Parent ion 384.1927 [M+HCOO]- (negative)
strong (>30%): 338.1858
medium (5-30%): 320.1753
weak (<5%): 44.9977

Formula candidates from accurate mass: C20H25N3O2 (-0.5 ppm), C10H23F2N9O2 (+0.6 ppm), C12H29N5O4S (+1.4 ppm), C14H31Cl2N5 (-3.4 ppm); 13 CHNOPSFCl formulas within 5 ppm. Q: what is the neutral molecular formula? C20H25N3O2. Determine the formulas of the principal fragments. 338.1858 C20H24N3O2-, 320.1753 C20H22N3O-. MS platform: Orbitrap ID-X. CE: NCE 15%.
